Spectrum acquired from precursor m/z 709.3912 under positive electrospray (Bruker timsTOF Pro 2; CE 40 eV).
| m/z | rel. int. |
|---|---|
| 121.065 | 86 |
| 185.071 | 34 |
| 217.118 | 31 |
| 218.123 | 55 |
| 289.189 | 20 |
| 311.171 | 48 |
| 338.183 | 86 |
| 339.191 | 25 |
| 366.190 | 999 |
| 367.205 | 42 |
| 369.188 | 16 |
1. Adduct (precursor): [2M+Na]+
2. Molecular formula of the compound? C18H25N5O2
3. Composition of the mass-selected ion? C36H50N10NaO4+
4. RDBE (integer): 9
5. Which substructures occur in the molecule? methoxy, benzene ring
6. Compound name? 6-cyclobutyl-4-{1-[(2-methoxyphenyl)methyl]-1H-1,2,3,4-tetrazol-5-yl}-1,4-oxazepane
7. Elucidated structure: COc1ccccc1Cn1nnnc1N1CCOCC(C2CCC2)C1
